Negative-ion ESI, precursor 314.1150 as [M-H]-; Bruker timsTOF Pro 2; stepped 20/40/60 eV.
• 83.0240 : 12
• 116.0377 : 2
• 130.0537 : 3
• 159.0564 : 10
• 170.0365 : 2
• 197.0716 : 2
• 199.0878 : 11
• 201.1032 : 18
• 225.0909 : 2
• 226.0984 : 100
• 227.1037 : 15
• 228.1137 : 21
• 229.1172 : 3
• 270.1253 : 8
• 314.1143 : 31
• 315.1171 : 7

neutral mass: 315.1219
formula: C16H17N3O4
precursor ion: C16H16N3O4-
neutral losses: CO2 (carbon dioxide) to 270.1253
smiles: Cc1nc(-c2cccc(C(=O)N3CCCCC3C(=O)O)c2)no1
